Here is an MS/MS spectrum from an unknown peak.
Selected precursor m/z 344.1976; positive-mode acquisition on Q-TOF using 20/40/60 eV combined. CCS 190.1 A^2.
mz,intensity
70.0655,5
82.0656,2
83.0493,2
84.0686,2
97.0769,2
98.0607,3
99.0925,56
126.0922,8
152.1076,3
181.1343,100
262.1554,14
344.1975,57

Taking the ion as [M+H]+, the neutral mass is 344.1976 - 1.0073 = 343.1903 Da.
Accurate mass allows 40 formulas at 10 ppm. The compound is C19H25N3O3 (+2.1 ppm, 9 rings plus double bonds).
Working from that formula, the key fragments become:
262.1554 C14H20N3O2+, loss of C5H6O
181.1343 C10H17N2O+, loss of C9H9NO2
152.1076 C9H14NO+, loss of C10H12N2O2
126.0922 C7H12NO+, loss of C12H14N2O2
99.0925 C5H11N2+, loss of C14H15NO3
70.0655 C4H8N+, loss of C15H18N2O3
Structure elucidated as O=C(C1CCC1)N1CCN(CC(=O)N2CCOc3ccccc32)CC1; its formula is C19H25N3O3.
